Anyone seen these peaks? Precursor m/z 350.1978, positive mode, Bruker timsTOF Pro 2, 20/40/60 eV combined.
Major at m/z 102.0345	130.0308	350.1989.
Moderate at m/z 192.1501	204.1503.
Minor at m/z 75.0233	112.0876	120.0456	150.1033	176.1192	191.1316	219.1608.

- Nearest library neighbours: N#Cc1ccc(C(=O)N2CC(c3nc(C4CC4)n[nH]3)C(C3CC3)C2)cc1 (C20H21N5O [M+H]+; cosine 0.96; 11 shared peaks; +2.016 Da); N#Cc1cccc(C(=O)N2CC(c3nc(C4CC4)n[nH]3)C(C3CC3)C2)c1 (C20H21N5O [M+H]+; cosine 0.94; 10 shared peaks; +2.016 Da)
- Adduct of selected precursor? [M+H]+
- Chemical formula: C20H23N5O
- Detected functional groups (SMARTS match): amide; nitrile; benzene ring; pyrrolidine
- Any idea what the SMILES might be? CC(C)c1n[nH]c(C2CN(C(=O)c3ccc(C#N)cc3)CC2C2CC2)n1
